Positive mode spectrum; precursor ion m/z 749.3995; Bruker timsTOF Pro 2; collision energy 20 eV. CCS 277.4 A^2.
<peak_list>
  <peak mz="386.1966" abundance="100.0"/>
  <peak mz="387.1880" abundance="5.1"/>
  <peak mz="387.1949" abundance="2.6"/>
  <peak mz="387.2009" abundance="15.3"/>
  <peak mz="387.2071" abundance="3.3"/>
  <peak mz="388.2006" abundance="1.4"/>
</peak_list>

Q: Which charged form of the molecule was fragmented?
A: [2M+Na]+
Q: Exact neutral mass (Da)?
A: 363.2059
Q: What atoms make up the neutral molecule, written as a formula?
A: C21H25N5O
